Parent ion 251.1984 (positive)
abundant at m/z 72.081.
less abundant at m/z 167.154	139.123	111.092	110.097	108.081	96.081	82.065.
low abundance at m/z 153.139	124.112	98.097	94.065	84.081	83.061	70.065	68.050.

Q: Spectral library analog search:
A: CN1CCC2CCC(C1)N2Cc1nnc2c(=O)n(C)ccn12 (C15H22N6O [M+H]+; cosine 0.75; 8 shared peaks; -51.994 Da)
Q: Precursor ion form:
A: [M+H]+
Q: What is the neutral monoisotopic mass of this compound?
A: 250.1906
Q: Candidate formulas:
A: C14H25F3 (+1.2 ppm), C12H22N6 (+2.1 ppm), C9H23FN6O (-2.5 ppm), C16H26O2 (-8.6 ppm); 6 CHNOPSFCl formulas within 10 ppm
Q: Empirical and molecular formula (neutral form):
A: C12H22N6
Q: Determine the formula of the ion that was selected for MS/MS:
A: C12H23N6+
Q: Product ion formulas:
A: 110.097 C7H12N+; 96.081 C6H10N+; 72.081 C4H10N+
Q: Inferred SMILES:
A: C12CCC(CCN(C)C1)N2C(C)c1nnnn1C
Q: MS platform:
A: Bruker timsTOF Pro 2
Q: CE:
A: 40 eV
Q: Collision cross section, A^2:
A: 154.7
